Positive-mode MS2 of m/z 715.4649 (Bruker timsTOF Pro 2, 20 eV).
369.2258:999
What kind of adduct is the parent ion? [2M+Na]+. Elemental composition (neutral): C19H30N4O2.
